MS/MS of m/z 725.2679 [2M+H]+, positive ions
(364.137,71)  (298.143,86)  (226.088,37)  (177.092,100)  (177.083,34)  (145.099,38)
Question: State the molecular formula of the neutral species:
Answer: C18H22N2O4S
Question: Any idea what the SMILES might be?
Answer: CC(C)COc1ccc(C(=O)NCc2ccc(S(N)(=O)=O)cc2)cc1
Question: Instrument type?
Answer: Bruker timsTOF Pro 2
Question: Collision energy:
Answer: 60 eV
Question: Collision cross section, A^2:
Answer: 271.7
